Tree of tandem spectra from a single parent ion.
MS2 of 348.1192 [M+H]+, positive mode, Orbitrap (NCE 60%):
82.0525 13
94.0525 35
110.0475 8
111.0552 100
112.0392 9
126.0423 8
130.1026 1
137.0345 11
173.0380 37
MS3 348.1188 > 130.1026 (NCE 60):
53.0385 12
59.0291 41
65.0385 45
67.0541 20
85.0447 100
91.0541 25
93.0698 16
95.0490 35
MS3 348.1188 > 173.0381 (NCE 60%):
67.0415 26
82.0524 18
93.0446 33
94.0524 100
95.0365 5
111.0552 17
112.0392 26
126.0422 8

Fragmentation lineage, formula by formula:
C14H20F2N3O3S+ -(C7H7FN2O3S)-> C7H13FN+
C14H20F2N3O3S+ -(C8H11F2NO)-> C6H9N2O2S+
- Molecular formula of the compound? C14H19F2N3O3S
- Write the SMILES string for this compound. CS(=O)(=O)c1ccnc(NC(=O)NCCC2CCC(F)(F)C2)c1
